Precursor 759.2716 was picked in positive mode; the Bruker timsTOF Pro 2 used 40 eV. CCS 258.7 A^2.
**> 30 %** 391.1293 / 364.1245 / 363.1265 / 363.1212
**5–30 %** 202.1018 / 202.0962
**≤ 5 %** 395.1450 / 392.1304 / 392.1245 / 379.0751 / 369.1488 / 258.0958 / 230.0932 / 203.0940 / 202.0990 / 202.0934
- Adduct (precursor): [2M+Na]+
- Neutral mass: 368.1397
- Candidate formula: C18H17FN6O2
- Proposed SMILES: Cc1ccccc1-c1nnn(CC(=O)NCC(=O)Nc2ccc(F)cc2)n1
